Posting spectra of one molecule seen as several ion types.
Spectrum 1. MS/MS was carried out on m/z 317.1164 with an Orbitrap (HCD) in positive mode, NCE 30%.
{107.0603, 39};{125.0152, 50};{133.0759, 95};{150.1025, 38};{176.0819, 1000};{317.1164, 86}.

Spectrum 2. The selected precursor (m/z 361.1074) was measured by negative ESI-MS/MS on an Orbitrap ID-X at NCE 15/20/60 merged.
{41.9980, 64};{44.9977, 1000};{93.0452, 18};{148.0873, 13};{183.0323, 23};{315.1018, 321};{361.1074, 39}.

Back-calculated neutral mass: 316.1091 from 317.1164 as [M+H]+, 316.1092 from 361.1074 as [M+HCOO]-.
1. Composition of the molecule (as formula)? C16H17ClN4O
2. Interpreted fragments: from the [M+HCOO]- precursor, 315.1018 C16H16ClN4O-; 41.9980 CNO-
3. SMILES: O=C(NCc1ccc(Cl)cc1)NC1CN(c2ccccn2)C1
